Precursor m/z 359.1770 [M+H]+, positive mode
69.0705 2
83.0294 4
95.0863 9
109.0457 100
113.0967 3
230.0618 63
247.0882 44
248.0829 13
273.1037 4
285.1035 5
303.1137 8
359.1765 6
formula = C20H23FN2O3
precursor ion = C20H24FN2O3+
smiles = CC1(C)CC(NC(=O)c2cccnc2OCc2ccccc2F)CCO1
instrument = Bruker timsTOF Pro 2
collision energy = stepped 20/40/60 eV
ccs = 181.5
